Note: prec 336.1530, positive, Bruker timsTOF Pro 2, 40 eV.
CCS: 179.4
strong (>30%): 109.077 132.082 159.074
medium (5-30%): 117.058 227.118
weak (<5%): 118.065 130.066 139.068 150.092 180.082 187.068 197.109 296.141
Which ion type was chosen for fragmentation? [M+H]+
What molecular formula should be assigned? C17H19F2N3O2
Tentative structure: Cc1nn(C(F)F)c(C)c1CC(=O)N1CC(CO)c2ccccc21
